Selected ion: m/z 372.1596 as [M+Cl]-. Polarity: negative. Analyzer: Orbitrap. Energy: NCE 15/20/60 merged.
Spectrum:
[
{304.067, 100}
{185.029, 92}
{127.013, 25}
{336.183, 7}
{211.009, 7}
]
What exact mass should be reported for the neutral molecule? 337.1903
What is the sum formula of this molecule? C19H23N5O
Fragmentation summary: 336.183 C19H22N5O-
Translate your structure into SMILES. CCn1cnnc1C1CCCCN1C(=O)Cc1c[nH]c2ccccc12
Any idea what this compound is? 1-[2-(4-ETHYL-4H-1,2,4-TRIAZOL-3-YL)PIPERIDIN-1-YL]-2-(1H-INDOL-3-YL)ETHAN-1-ONE
